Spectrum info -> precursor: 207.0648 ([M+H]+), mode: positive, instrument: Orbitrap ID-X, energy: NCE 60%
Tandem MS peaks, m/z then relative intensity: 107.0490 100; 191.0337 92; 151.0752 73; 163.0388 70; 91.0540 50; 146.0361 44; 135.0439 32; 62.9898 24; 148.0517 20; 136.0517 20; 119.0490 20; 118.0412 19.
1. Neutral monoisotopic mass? 206.0579
2. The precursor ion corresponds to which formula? C11H11O4+
3. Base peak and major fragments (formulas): 191.0337 C10H7O4+; 163.0388 C9H7O3+; 148.0517 C9H8O2+; 146.0361 C9H6O2+; 135.0439 C8H7O2+
4. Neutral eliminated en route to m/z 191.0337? CH4
5. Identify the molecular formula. C11H10O4
6. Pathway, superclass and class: Shikimates and Phenylpropanoids > Coumarins
7. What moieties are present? methoxy, benzene ring
8. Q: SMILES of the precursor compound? COc1cc2ccc(=O)oc2cc1OC
9. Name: Scoparone
10. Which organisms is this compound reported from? Artemisia capillaris, Artemisia scoparia, Zanthoxylum nitidum, Citrus reticulata, among others
